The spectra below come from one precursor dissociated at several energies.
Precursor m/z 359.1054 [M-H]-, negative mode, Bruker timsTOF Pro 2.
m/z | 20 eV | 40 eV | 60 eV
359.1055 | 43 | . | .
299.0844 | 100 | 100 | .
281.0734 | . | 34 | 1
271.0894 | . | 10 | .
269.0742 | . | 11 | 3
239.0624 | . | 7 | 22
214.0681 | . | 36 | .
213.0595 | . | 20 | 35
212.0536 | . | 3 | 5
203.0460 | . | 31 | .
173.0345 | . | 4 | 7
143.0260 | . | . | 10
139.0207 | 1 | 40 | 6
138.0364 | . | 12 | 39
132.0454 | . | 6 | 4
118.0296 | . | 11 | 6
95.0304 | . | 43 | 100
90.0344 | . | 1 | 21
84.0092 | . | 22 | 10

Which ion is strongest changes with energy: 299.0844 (C16H12FN2O3-) at the low end, 95.0304 (C6H4F-) at the high end.
Q: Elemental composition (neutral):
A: C18H17FN2O5
Q: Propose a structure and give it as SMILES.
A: COC(=O)C(O)CNC(=O)c1cccc(NC(=O)c2ccc(F)cc2)c1
